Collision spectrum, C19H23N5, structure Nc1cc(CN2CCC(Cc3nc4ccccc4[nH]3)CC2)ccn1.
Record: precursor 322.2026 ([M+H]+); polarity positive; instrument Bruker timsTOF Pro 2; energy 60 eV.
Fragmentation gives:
ABUNDANT [>30%]:
132.069 [C8H8N2+]; 145.076 [C9H9N2+]; 80.050 [C5H6N+]; 131.061 [C8H7N2+]; 107.061 [C6H7N2+]
LESS ABUNDANT [5-30%]:
171.092 [C11H11N2+]; 95.061 [C5H7N2+]; 199.124 [C13H15N2+]
CCS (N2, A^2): 177.5
